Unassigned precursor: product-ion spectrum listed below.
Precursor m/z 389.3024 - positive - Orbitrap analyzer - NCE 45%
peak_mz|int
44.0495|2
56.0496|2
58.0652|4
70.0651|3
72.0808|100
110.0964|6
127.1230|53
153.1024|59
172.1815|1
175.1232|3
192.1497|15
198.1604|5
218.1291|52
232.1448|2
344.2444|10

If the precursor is [M+H]+, then M = 389.3024 - 1.0073 = 388.2951 Da.
Of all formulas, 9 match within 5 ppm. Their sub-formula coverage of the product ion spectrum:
C21H36N6O +0.2 ppm, 100%
C18H37FN6O2 -2.8 ppm, 73%
C19H41N4O2P -4.1 ppm, 73%
Since C21H36N6O explains more fragment intensity than any rival, it was chosen (+0.2 ppm, RDBE 7).
Diagnostic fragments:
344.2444 C19H30N5O+, loss of dimethylamine or ethylamine (C2H7N)
218.1291 C12H16N3O+, loss of C9H21N3
198.1604 C10H20N3O+, loss of C11H17N3
192.1497 C11H18N3+, loss of C10H19N3O
153.1024 C8H13N2O+, loss of C13H24N4
127.1230 C7H15N2+, loss of C14H22N4O
110.0964 C7H12N+, loss of C14H25N5O
72.0808 C4H10N+, loss of C17H27N5O
58.0652 C3H8N+, loss of C18H29N5O; dimethyliminium
Record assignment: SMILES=CN(C)CCN1CCC(NC(=O)NCC2CCN(c3ccncc3)CC2)CC1; formula=C21H36N6O
Isomers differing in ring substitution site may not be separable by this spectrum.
